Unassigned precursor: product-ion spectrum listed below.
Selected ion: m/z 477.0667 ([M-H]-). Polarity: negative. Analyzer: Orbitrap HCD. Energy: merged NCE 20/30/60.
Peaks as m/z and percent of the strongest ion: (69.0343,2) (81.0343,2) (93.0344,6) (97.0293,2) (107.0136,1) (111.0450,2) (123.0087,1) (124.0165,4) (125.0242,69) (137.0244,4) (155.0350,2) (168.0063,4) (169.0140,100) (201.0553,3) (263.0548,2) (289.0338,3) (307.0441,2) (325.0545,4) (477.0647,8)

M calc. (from [M-H]-): 477.0667 + 1.0073 = 478.0740 Da
Of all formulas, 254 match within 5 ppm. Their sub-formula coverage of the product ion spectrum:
C16H19ClN4O11 +0.2 ppm, 100%
C15H19N4O12P +0.6 ppm, 100%
C21H18O13 -1.6 ppm, 98%
Coverage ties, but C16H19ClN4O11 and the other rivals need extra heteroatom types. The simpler C21H18O13 is right (-1.6 ppm; RDBE 13).
The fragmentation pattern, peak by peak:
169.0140 C7H5O5-, loss of C14H12O8; gallate
168.0063 C7H4O5-, loss of C14H13O8
137.0244 C7H5O3-, loss of C14H12O10
125.0242 C6H5O3-, loss of C15H12O10
124.0165 C6H4O3-, loss of C15H13O10
93.0344 C6H5O-, loss of C15H12O12
Here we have 3,4-Di-o-galloylshikimicacid, C21H18O13, whose SMILES is O=C(O)C1=CC(O)C(OC(=O)c2cc(O)c(O)c(O)c2)C(OC(=O)c2cc(O)c(O)c(O)c2)C1.
Natural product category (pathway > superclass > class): Shikimates and Phenylpropanoids; Phenolic acids (C6-C1)
